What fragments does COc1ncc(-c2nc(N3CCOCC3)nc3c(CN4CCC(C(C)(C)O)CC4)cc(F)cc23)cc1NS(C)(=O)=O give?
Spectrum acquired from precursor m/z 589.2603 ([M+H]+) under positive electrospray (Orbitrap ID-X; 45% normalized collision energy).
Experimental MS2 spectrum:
SMALL [<5%]: [284.1193 310.1209 336.1252]
MEDIUM [5-30%]: [337.1331 338.1408 352.1202 366.1356 367.1433]
LARGE [>30%]: [446.1286]
